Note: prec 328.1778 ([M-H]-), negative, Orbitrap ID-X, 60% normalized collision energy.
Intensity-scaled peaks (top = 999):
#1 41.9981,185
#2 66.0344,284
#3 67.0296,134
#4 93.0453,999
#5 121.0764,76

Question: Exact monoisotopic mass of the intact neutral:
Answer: 329.1852
Question: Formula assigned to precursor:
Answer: C17H22N5O2-
Question: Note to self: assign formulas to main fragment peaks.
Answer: 93.0453 C5H5N2-; 67.0296 C3H3N2-; 66.0344 C4H4N-; 41.9981 CNO-
Question: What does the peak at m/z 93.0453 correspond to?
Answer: C5H5N2-
Question: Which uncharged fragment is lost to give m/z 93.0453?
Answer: C12H17N3O2
Question: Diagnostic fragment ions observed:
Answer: 41.9981 = cyanate
Question: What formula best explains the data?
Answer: C17H23N5O2
Question: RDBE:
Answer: 9
Question: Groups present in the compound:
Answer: amide; alcohol; pyrazole
Question: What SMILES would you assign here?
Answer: O=C(NC1CC(Cn2cccn2)CC1O)c1[nH]ncc1C1CCC1
